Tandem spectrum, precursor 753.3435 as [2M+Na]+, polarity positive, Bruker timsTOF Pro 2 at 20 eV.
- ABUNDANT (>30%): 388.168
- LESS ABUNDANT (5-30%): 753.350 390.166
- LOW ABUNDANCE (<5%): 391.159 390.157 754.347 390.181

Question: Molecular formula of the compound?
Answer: C18H27N3O3S
